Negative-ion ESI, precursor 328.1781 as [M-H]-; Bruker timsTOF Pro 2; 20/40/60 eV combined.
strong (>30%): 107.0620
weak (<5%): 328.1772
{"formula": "C17H23N5O2", "smiles": "CCn1cc(C2OCCCC2NC(=O)Nc2cnccc2C)cn1", "name": "3-[(2R,3S)-2-(1-ethyl-1H-pyrazol-4-yl)oxan-3-yl]-1-(4-methylpyridin-3-yl)urea"}
